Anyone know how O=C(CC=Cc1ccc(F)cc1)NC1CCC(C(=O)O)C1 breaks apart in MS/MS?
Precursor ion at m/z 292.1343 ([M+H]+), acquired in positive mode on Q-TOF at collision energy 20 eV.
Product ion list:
(112.076, 100) (130.087, 18) (135.061, 17) (163.056, 21) (180.083, 9) (246.130, 5) (274.124, 48) (292.135, 36)
Collision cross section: 172.2
